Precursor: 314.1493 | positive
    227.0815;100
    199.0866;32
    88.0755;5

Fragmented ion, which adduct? [M+H]+. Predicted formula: C17H19N3O3. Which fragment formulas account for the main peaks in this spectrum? 227.0815 C13H11N2O2+; 199.0866 C12H11N2O+; 88.0755 C4H10NO+. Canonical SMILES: Cc1ccccc1-c1ccc(=O)n(CC(=O)N2CCOCC2)n1. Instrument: Orbitrap ID-X. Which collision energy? 20% (normalized).
